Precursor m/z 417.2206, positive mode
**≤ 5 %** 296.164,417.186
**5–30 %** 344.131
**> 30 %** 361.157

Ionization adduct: [M+H]+
From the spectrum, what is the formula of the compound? C23H32N2O3S
Which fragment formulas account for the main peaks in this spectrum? 361.157 C19H25N2O3S+, 344.131 C19H22NO3S+
Annotation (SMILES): CCc1cccc(CC)c1NC(=O)CCc1ccc(S(=O)(=O)NC(C)(C)C)cc1
MS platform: Orbitrap ID-X
Energy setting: NCE 15%
